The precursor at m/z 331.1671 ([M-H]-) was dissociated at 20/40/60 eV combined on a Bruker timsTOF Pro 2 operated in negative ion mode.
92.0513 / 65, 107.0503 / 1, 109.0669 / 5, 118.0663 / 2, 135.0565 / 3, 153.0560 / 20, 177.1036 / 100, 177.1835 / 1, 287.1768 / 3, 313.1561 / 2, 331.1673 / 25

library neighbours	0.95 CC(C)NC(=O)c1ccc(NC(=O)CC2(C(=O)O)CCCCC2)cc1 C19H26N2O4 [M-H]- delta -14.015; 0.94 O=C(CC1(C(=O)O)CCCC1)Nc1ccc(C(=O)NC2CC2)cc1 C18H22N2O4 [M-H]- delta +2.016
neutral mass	332.1736
formula	C18H24N2O4
name	1-[({4-[(propan-2-yl)carbamoyl]phenyl}carbamoyl)methyl]cyclopentane-1-carboxylic acid
smiles	CC(C)NC(=O)c1ccc(NC(=O)CC2(C(=O)O)CCCC2)cc1
